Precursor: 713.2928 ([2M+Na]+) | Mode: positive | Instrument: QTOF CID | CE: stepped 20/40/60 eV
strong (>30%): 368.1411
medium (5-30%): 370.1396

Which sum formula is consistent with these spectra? C18H23N3O2S. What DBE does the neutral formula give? 9.
